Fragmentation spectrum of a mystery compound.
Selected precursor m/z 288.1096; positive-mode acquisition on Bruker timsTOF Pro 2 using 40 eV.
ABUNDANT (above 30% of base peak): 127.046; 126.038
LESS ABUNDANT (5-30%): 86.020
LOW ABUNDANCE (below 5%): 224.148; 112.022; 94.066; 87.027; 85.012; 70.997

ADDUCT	[M+H]+
FORMULA	C13H21NO2S2
SMILES	Cc1nc(CS(=O)(=O)CC2CCCCC2)sc1C
